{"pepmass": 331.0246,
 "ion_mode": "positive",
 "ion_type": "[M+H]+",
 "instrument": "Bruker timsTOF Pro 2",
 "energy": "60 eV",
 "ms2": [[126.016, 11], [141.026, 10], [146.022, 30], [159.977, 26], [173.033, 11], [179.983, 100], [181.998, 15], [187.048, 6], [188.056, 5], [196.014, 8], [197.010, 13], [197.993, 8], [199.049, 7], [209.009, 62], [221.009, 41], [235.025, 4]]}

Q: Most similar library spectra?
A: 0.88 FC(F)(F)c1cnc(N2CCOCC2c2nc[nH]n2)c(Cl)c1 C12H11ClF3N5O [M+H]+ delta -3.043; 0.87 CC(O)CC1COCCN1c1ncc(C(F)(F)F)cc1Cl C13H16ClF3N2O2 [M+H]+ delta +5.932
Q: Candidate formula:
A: C9H10ClF3N4O2S
Q: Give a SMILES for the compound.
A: NS(=O)(=O)NC1CN(c2ncc(C(F)(F)F)cc2Cl)C1
